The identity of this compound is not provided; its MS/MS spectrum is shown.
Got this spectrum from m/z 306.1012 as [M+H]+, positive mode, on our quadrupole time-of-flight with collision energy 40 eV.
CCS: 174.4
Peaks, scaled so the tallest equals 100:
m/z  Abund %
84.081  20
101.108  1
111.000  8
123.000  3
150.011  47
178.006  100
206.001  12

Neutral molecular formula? C15H16ClN3O2
Groups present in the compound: amide, primary amine, benzene ring, piperidine, aryl chloride
Report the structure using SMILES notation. NC1CCCN(C(=O)c2conc2-c2ccc(Cl)cc2)C1
